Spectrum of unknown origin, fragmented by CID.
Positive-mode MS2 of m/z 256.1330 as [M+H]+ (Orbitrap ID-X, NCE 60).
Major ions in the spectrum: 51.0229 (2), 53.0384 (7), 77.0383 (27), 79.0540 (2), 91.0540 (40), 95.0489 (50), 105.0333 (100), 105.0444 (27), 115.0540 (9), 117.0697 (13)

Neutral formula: C16H17NO2
Q: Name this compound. N-benzoylphenylalaninol
Structure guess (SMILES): O=C(NC(CO)Cc1ccccc1)c1ccccc1
